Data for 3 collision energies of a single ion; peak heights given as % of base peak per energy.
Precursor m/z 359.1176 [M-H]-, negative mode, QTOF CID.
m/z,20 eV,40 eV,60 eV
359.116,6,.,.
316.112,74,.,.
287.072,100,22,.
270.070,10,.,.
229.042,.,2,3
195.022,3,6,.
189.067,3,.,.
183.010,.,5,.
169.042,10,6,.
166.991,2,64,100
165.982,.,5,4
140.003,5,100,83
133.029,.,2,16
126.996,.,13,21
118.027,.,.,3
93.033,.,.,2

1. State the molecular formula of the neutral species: C19H21ClN2O3
2. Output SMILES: CCOc1c(Cl)cccc1CC(=O)NC(C)(C(N)=O)c1ccccc1
3. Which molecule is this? 2-[2-(3-chloro-2-ethoxyphenyl)acetamido]-2-phenylpropanamide
